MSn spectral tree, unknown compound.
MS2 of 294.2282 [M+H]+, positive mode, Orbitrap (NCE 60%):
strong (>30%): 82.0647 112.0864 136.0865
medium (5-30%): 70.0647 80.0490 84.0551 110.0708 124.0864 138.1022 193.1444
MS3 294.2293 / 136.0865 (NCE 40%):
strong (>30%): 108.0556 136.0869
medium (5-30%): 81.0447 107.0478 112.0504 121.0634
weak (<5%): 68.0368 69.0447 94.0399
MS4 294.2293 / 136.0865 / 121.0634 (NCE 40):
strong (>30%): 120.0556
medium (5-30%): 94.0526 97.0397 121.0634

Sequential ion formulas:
C15H28N5O+, minus C8H18N2O gives C7H10N3+, minus CH3 gives C6H7N3+
Which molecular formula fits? C15H27N5O. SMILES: CCN(CC)C(=O)CN1CCN(c2nccn2CC)CC1.
